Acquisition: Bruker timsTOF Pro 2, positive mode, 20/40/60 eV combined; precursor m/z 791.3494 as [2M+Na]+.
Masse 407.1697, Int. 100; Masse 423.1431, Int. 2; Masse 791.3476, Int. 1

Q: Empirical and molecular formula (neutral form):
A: C20H24N4O4
Q: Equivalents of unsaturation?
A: 11
